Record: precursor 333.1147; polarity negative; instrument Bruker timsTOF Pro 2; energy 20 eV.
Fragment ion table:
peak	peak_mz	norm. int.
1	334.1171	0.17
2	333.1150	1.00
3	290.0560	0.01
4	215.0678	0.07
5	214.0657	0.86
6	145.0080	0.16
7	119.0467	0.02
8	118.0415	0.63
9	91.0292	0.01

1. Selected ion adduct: [M-H]-
2. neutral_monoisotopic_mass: 334.1212
3. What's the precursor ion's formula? C14H17N6O2S-
4. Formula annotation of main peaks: 214.0657 C8H12N3O2S-; 145.0080 C4H5N2O2S-; 118.0415 C6H4N3-
5. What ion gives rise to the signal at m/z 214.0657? C8H12N3O2S-
6. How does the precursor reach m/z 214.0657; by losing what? C6H5N3
7. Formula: C14H18N6O2S
8. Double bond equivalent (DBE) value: 9
9. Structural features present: sulfonamide; pyridine; pyrazole
10. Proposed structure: CC(C)C(NS(=O)(=O)c1cnn(C)c1)c1nnc2ccccn12
11. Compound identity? 1-methyl-N-(2-methyl-1-{[1,2,4]triazolo[4,3-a]pyridin-3-yl}propyl)-1H-pyrazole-4-sulfonamide
